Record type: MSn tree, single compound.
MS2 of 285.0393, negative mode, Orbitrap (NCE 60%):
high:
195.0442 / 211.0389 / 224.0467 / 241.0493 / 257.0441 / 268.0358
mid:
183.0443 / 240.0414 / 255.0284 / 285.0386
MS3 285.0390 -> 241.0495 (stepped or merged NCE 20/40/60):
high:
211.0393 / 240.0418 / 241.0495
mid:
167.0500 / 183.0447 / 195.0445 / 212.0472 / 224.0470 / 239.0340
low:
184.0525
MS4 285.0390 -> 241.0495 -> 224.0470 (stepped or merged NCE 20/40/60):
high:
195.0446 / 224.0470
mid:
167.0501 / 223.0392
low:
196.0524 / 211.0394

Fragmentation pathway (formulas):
C15H9O6- -(CO2)-> C14H9O4- -(HO)-> C14H8O3-
In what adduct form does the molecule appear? [M-H]-
Best-fit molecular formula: C15H10O6
Which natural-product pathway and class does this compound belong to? Polyketides > Polycyclic aromatic polyketides > Anthraquinones and anthrones
Name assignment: Citreorosein
Structure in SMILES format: O=C1c2cc(O)cc(O)c2C(=O)c2c(O)cc(CO)cc21
